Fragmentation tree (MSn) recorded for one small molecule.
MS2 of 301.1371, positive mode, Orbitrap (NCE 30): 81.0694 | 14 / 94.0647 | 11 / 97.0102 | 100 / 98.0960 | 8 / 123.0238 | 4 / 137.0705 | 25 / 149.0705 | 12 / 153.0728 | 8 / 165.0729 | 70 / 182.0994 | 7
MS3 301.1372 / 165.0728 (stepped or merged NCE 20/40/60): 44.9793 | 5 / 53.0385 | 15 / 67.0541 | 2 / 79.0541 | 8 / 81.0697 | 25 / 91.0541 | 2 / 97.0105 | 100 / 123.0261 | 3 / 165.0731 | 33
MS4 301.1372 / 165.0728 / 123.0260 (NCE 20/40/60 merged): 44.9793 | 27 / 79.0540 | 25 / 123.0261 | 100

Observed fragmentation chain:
C17H21N2OS+, minus C7H8N2O gives C10H13S+, minus C3H6 gives C7H7S+
Precursor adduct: [M+H]+
Suggest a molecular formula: C17H20N2OS
Give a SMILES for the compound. c1ccc(NC(=O)NCC2(c3cccs3)CCCC2)cc1
